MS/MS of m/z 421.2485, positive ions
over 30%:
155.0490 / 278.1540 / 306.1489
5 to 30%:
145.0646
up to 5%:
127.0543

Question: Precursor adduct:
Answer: [M+H]+
Question: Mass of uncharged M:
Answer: 420.2413
Question: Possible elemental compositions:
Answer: C26H32N2O3 (-0.2 ppm), C16H30F2N8O3 (+0.8 ppm), C19H37F4O3P (-1.0 ppm), C13H31F3N8O4 (-1.9 ppm); 34 CHNOPSFCl formulas within 5 ppm
Question: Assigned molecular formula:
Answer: C26H32N2O3
Question: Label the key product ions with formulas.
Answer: 306.1489 C20H20NO2+; 278.1540 C19H20NO+; 155.0490 C11H7O+
Question: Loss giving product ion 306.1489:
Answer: C6H13NO
Question: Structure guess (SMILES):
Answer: O=C(C1CC2CCCCC2N1C(=O)c1ccc2ccccc2c1)N1CCCC(O)CC1
Question: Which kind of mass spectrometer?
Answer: Orbitrap ID-X
Question: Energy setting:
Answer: merged NCE 15/20/60
